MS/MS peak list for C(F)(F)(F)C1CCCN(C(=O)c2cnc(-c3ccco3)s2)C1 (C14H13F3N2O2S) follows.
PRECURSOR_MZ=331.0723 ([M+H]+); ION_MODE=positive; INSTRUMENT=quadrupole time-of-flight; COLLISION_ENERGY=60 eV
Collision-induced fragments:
```text
77.020(42.0)
77.039(19.4)
80.050(11.5)
94.029(17.2)
95.011(9.9)
97.045(100.0)
109.026(6.4)
110.991(54.2)
117.051(36.7)
122.007(17.2)
123.014(7.7)
124.022(26.1)
150.002(20.5)
152.017(10.2)
152.069(12.3)
176.032(8.3)
```
